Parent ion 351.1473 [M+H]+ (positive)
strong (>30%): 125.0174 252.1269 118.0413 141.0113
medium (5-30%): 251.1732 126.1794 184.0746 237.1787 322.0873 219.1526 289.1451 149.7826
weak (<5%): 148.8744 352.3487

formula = C18H23ClN2O3
smiles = CC(=O)N1CC(O)CC1C(=O)NC1(c2cccc(Cl)c2)CCCC1
name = (2R,4R)-1-acetyl-N-[1-(3-chlorophenyl)cyclopentyl]-4-hydroxypyrrolidine-2-carboxamide
instrument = Bruker timsTOF Pro 2
collision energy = 20/40/60 eV combined
ccs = 247.0
